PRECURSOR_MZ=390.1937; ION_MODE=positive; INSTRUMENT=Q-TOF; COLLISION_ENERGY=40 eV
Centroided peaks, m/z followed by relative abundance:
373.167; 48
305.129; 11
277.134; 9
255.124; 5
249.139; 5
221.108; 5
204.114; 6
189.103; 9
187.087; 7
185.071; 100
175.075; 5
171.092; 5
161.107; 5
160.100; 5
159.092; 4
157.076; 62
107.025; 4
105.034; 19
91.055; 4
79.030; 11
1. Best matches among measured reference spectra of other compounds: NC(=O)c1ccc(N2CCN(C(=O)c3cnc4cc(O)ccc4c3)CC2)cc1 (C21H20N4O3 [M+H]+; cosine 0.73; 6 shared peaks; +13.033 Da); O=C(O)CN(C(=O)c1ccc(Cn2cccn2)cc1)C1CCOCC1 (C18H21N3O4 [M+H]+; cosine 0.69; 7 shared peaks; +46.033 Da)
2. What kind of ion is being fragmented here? [M+H]+
3. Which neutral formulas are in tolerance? C16H28ClF4N3O (+1.9 ppm), C22H23N5O2 (+3.2 ppm), C16H31ClF3N3S (-3.9 ppm), C19H33ClNO3P (-5.7 ppm), C16H25F6N3O (-9.7 ppm); 78 CHNOPSFCl formulas within 10 ppm
4. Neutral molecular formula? C22H23N5O2
5. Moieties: amide, aniline nitrogen, benzene ring, pyrrolidine, pyrazole
6. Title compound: 3-{4-[(1H-pyrazol-1-yl)methyl]benzamido}-4-(pyrrolidin-1-yl)benzamide
7. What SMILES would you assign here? NC(=O)c1ccc(N2CCCC2)c(NC(=O)c2ccc(Cn3cccn3)cc2)c1
